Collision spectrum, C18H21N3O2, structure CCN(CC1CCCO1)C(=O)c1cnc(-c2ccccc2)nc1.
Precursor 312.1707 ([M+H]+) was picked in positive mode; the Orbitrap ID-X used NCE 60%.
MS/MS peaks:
53.0020 19
54.0336 20
55.0176 13
100.0390 18
104.0491 21
128.0492 60
155.0600 100
183.0551 99
